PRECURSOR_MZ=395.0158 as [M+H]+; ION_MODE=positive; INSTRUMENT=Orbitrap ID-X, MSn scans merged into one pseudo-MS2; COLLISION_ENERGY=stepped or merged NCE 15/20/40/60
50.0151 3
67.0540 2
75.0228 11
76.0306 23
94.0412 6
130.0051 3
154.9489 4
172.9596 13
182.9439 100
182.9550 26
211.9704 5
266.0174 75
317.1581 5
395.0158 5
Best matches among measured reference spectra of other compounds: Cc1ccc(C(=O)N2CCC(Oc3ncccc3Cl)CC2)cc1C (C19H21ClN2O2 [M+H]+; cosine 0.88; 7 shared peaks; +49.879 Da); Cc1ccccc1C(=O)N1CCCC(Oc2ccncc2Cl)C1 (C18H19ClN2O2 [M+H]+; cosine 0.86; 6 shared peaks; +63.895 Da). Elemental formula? C17H16BrClN2O2. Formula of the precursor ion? C17H17BrClN2O2+. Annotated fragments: 266.0174 C12H13BrNO+, 211.9704 C8H7BrNO+, 182.9439 C7H4BrO+, 76.0306 C6H4+, 75.0228 C6H3+. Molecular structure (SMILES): O=C(c1ccc(Br)cc1)N1CCC(Oc2ccc(Cl)cn2)CC1.
